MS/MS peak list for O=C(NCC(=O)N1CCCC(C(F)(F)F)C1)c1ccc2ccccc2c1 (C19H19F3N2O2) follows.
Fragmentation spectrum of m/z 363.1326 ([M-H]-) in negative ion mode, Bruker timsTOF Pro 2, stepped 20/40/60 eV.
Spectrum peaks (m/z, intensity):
(127.0553 6.9) C10H7-, (166.0664 23.0) C12H8N-, (182.0619 7.2),
(210.0564 42.7) C13H8NO2-, (227.0835 20.1) C13H11N2O2-, (303.1155 6.9) C19H15N2O2-,
(343.1268 100.0) C19H17F2N2O2-, (363.1341 31.9) C19H18F3N2O2-
Collision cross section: 184.6
